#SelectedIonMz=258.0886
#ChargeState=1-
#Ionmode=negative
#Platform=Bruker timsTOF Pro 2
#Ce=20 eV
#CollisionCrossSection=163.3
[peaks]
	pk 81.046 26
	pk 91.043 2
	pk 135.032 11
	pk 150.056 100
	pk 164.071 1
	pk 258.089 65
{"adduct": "[M-H]-", "fragments": "150.056 C8H8NO2-; 135.032 C7H5NO2-; 81.046 C4H5N2-", "formula": "C13H13N3O3", "rdbe": "9", "groups": "ester; amide; methoxy; benzene ring; pyrazole", "name": "methyl 4-(1-methyl-1H-pyrazole-4-amido)benzoate", "smiles": "COC(=O)c1ccc(NC(=O)c2cnn(C)c2)cc1"}
